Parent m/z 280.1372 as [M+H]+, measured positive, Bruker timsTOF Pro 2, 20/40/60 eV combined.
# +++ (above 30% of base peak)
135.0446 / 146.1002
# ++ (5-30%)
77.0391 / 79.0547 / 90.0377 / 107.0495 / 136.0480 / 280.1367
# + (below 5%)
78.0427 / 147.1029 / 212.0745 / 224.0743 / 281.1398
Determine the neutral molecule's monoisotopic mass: 279.1293
Which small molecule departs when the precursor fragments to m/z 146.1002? C8H6O2
Signature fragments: 77.0391 = phenyl
What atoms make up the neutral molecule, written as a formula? C15H21NO2S
Which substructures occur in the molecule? amide; phenol; thioether; benzene ring
Report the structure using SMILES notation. C(=O)(c1cc(C)ccc1O)N1CCSC(C)(C)CC1
